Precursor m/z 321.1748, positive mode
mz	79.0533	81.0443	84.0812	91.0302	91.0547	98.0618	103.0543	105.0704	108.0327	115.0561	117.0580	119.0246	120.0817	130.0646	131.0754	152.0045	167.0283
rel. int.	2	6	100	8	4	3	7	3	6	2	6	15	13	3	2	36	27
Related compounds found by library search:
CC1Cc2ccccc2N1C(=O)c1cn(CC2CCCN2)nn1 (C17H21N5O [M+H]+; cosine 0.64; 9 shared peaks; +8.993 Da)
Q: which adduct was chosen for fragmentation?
[M+H]+
Give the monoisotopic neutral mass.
320.1671
So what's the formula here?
C16H24N4OS
Which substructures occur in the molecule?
tertiary amine; urea; thioether; pyridine; pyrrolidine
Tentative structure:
CSc1cc(NC(=O)N2CCC(CN3CCCC3)C2)ccn1
Record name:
N-[2-(methylsulfanyl)pyridin-4-yl]-3-[(pyrrolidin-1-yl)methyl]pyrrolidine-1-carboxamide
Which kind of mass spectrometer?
Bruker timsTOF Pro 2
Which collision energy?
60 eV
Collision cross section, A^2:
179.0
